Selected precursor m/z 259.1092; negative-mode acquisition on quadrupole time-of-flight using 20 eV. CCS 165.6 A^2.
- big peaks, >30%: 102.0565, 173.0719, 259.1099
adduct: [M-H]-
candidate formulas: C14H16N2O3 (+1.5 ppm), C12H18F2N2S (+2.3 ppm), C13H21ClO3 (-5.6 ppm), C7H13FN8O2 (+7.4 ppm), C14H16F4 (-9.0 ppm); 18 CHNOPSFCl formulas within 10 ppm
formula: C14H16N2O3
precursor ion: C14H15N2O3-
groups: carboxylic acid, amide, benzene ring, indole
smiles: CC(CC(=O)O)NC(=O)Cn1ccc2ccccc21
